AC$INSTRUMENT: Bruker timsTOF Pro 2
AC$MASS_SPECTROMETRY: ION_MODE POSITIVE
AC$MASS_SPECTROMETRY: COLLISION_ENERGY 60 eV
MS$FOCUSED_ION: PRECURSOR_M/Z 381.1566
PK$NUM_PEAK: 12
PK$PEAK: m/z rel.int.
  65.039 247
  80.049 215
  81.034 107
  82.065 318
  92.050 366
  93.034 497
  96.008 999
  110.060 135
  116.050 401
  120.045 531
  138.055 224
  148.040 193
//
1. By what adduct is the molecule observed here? [M+H]+
2. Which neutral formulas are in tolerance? C15H23F3N4O2S (-0.2 ppm), C20H20N4O4 (+2.3 ppm), C18H25FN4S2 (-3.0 ppm), C11H25N8O3PS (-3.9 ppm), C20H23ClF2N2O (+6.9 ppm); 110 CHNOPSFCl formulas within 10 ppm
3. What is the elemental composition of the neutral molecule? C20H20N4O4
4. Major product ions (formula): 120.045 C7H6NO+, 96.008 C4H2NO2+, 93.034 C6H5O+
5. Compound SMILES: N#Cc1ccc(CN2CCN(C(=O)c3ncoc3C3CCCO3)CC2=O)cc1
